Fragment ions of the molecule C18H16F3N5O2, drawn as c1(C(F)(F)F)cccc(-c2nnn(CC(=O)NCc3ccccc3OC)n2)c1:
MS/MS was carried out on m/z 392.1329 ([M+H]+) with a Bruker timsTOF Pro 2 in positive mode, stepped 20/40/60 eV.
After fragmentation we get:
121.0648 (Intensität 100) [C8H9O+] 91.0542 (Intensität 76) [C7H7+] 93.0695 (Intensität 7) [C7H9+]
